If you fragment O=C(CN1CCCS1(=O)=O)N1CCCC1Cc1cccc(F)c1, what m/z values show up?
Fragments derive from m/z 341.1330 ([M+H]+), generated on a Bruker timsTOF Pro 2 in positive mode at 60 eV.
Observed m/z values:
high (30-100%):
70.0653 [C4H8N+] 109.0454 [C7H6F+] 134.0277 [C4H8NO2S+]
mid (5-30%):
83.0294 135.0613 [C9H8F+] 136.0231
low (0-5%):
68.0495 [C4H6N+] 115.0552 133.0449 [C9H6F+]
